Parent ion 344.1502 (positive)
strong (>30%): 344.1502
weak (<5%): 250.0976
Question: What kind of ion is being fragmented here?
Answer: [M+H]+
Question: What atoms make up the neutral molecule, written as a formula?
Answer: C20H17N5O
Question: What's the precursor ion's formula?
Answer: C20H18N5O+
Question: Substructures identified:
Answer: amide; benzene ring; pyridine; imidazole
Question: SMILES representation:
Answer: Cc1cncc(C(=O)Nc2cccc(-c3cn4cccc(C)c4n3)c2)n1
Question: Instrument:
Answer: Orbitrap ID-X
Question: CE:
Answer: NCE 20%
